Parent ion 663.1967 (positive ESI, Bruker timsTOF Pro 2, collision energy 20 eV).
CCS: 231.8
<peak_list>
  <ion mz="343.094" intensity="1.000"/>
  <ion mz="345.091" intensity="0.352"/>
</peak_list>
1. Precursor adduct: [2M+Na]+
2. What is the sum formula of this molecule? C15H17ClN4O2
